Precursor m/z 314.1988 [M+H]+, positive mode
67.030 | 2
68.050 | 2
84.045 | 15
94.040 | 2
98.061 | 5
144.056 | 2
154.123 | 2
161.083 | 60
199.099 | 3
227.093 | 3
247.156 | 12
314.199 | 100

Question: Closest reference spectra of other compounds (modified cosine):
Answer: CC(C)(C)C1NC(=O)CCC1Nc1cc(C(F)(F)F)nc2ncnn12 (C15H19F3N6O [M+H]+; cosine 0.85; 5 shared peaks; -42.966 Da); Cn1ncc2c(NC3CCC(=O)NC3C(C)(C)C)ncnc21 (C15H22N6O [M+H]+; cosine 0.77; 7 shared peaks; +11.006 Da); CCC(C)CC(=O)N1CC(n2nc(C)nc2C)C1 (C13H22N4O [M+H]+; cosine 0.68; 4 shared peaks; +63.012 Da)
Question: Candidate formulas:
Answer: C11H25F2N5O3 (-3.3 ppm), C17H23N5O (+4.0 ppm), C13H28FNO6 (+4.7 ppm), C9H27N7O3S (+6.1 ppm), C14H27N5OS (-6.7 ppm); 15 CHNOPSFCl formulas within 10 ppm
Question: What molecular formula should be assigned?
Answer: C17H23N5O
Question: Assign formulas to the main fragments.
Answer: 247.156 C13H19N4O+, 161.083 C8H9N4+, 98.061 C5H8NO+, 84.045 C4H6NO+
Question: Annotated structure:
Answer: CC(C)(C)C1NC(=O)CCC1Nc1cc(C#N)nc(C2CC2)n1
Question: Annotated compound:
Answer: 6-{[(2S,3R)-2-tert-butyl-6-oxopiperidin-3-yl]amino}-2-cyclopropylpyrimidine-4-carbonitrile
Question: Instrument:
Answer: Bruker timsTOF Pro 2
Question: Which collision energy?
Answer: 20/40/60 eV combined
